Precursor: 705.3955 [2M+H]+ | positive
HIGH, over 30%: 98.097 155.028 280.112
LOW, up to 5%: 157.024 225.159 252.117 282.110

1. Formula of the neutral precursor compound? C17H28N4O2S
2. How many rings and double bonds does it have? 6
3. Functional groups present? amide; urea; thiazole
4. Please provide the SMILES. CCN(CC)C(=O)C1(NC(=O)Nc2nc(C)c(C)s2)CCCCC1
5. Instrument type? Bruker timsTOF Pro 2
6. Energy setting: 60 eV
7. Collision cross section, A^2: 268.1
